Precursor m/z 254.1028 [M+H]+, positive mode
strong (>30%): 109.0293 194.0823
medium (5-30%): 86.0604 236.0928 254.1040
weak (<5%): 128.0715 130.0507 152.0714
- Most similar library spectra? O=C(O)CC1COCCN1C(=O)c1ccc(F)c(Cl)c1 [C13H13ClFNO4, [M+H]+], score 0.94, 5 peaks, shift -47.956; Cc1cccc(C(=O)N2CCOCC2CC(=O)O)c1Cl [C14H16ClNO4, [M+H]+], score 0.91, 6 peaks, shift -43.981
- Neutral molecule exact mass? 253.0950
- Which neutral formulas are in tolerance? C13H19NS2 (-1.5 ppm), C8H11F4N5 (+1.8 ppm), C12H15NO5 (+2.0 ppm), C10H17F2NO2S (+2.8 ppm), C11H16N3O2P (-9.8 ppm); 11 CHNOPSFCl formulas within 10 ppm
- Composition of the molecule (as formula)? C12H15NO5
- Top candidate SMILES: Cc1ccoc1C(=O)N1CCOCC1CC(=O)O
- Instrument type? Bruker timsTOF Pro 2
- Collision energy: 20 eV
- Collision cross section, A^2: 150.9
